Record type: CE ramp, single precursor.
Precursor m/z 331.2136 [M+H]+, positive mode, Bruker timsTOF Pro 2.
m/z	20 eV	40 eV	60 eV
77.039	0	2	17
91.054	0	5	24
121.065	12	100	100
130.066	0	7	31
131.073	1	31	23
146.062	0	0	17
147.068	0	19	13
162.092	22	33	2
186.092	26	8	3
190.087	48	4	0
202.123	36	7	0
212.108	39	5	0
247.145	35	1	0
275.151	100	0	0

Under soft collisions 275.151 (C14H19N4O2+) leads; under hard collisions 121.065 (C8H9O+) leads.
- Peak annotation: 275.151 C14H19N4O2+; 190.087 C11H12NO2+; 186.092 C12H12NO+; 162.092 C10H12NO+; 147.068 C7H7N4+; 121.065 C8H9O+; 91.054 C7H7+; 77.039 C6H5+
- Which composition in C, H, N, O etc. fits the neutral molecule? C18H26N4O2
- Resolved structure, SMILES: CC(C)(C)n1cc(C(=O)NCC(C)Cc2ccc(OC)cc2)nn1
